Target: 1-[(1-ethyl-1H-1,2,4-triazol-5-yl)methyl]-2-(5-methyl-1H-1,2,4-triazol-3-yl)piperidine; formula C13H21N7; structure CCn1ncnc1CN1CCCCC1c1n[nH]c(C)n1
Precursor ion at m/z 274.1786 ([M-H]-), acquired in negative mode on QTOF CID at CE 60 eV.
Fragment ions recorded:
ABUNDANT (over 30%)	108.0562 / 121.0649
LESS ABUNDANT (5 to 30%)	96.0570 / 148.0880 / 165.1127 / 93.0207 / 80.0504 / 69.0464 / 81.0334 / 122.0725
